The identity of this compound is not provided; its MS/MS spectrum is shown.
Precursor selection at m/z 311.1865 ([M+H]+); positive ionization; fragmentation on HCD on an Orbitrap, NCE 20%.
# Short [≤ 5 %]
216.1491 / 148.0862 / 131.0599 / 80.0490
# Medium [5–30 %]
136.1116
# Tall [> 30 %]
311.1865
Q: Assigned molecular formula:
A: C18H22N4O
Q: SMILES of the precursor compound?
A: CC(C)CC(C(=O)NCc1nc2ccccc2[nH]1)n1cccc1
Q: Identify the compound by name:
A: N-(1H-benzimidazol-2-ylmethyl)-4-methyl-2-(1H-pyrrol-1-yl)pentanamide
